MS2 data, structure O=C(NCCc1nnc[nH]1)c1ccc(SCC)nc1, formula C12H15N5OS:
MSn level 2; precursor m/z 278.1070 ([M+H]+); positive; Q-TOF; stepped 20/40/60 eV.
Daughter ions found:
m/e | relative abundance | label
:--- | :--- | :---
166.0325 | 100 | C8H8NOS+
110.0061 | 37 | C5H4NS+
138.0012 | 29 | C6H4NOS+
278.1074 | 12 | C12H16N5OS+
82.9956 | 11 | 
105.0575 | 10 | 
104.0497 | 5 | 
168.0282 | 5 | 
96.0558 | 4 | C4H6N3+
138.0376 | 4 | C7H8NS+
77.0390 | 3 | 
78.0340 | 2 | C5H4N+
Ion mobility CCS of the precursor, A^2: 171.2
